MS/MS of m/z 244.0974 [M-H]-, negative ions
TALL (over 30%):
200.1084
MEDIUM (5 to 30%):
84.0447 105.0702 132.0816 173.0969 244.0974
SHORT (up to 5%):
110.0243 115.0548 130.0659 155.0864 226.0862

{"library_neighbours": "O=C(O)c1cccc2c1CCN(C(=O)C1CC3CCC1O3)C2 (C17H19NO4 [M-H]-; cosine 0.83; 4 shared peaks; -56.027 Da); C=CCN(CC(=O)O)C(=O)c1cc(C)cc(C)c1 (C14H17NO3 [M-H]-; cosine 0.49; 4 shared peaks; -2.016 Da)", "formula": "C14H15NO3", "neutral_losses": "CO2 (carbon dioxide) to 200.1084", "smiles": "N(CC1Cc2ccccc21)C(=O)C1CC1C(=O)O", "instrument": "Bruker timsTOF Pro 2", "collision_energy": "20/40/60 eV combined", "ccs": "170.1"}
